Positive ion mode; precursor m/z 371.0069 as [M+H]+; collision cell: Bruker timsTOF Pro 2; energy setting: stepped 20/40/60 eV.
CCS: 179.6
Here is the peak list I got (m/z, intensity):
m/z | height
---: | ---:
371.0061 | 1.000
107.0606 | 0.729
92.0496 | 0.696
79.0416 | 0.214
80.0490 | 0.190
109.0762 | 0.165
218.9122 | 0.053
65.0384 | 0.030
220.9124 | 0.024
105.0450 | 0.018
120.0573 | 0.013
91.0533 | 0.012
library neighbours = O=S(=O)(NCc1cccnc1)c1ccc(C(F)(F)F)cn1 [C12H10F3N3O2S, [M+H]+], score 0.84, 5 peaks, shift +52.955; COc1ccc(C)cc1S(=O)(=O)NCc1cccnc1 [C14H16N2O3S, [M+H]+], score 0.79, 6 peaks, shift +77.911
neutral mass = 369.9987
formula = C14H15BrN2O3S
groups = sulfonamide, benzene ring, pyridine, aryl bromide
smiles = CCOc1ccc(Br)cc1S(=O)(=O)NCc1cccnc1
